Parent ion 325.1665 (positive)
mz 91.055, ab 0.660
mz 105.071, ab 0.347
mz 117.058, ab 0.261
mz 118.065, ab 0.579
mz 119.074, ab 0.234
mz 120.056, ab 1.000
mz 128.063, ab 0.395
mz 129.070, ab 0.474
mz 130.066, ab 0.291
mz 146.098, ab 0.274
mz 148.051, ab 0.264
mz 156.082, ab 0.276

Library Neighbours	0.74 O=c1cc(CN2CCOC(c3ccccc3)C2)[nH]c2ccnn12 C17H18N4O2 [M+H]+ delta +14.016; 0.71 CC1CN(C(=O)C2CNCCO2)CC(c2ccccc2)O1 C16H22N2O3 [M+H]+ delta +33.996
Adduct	[M+H]+
Formula	C18H20N4O2
Rdbe	11
Smiles	C(c1cc(=O)n2nccc2[nH]1)N1CC(c2ccccc2)OCC1C
Instrument	Bruker timsTOF Pro 2
Collision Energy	60 eV
Ccs	180.3
